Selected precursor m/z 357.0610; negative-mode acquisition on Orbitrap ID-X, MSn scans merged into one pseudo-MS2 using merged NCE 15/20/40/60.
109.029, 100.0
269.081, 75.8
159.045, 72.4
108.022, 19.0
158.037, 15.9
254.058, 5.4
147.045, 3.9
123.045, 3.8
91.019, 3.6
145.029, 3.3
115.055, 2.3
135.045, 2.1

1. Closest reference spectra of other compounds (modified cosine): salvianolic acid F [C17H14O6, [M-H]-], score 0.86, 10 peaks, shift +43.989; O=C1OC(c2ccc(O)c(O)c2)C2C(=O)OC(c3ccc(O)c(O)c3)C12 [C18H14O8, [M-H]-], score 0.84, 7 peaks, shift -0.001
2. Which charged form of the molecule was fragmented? [M-H]-
3. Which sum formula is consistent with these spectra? C18H14O8
4. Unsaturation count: 12
5. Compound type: Stilbenes
6. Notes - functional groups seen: carboxylic acid, phenol, benzene ring
7. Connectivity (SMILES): O=C(O)C=Cc1ccc(O)c(O)c1C(=Cc1ccc(O)c(O)c1)C(=O)O
